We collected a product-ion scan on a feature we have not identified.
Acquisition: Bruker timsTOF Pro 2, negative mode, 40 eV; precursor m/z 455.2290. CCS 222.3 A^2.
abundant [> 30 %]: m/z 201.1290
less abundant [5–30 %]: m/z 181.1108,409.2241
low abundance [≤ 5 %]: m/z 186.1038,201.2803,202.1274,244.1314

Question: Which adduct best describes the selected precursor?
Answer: [M+HCOO]-
Question: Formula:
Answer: C23H30N4O3
Question: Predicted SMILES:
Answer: COCc1nc2n(n1)CC(NC(=O)C1CC13CCOc1ccc(C(C)C)cc13)CC2
